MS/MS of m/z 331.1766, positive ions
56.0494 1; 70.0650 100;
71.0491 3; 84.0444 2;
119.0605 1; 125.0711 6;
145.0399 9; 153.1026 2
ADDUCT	[M+H]+
FORMULA	C17H22N4O3
FRAGMENTS	145.0399 C8H5N2O+, 125.0711 C6H9N2O+, 70.0650 C4H8N+
RDBE	9
SMILES	COCCCNC(=O)N1CCCC1c1nc(-c2ccccc2)no1
NAME	N-(3-methoxypropyl)-2-(3-phenyl-1,2,4-oxadiazol-5-yl)pyrrolidine-1-carboxamide
INSTRUMENT	Orbitrap ID-X
COLLISION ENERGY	NCE 60%
